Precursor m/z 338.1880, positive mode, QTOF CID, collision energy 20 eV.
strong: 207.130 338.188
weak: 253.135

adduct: [M+H]+
neutral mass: 337.1802
precursor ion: C17H25FN3O3+
fragments: 207.130 C12H16FN2+
formula: C17H24FN3O3
rdbe: 7
groups: carboxylic acid, amide, tertiary amine, aniline nitrogen, benzene ring, piperazine, aryl fluoride
smiles: CC(C(=O)N(C)C(C)C(=O)O)N1CCN(c2ccc(F)cc2)CC1
name: 2-{2-[4-(4-fluorophenyl)piperazin-1-yl]-N-methylpropanamido}propanoic acid
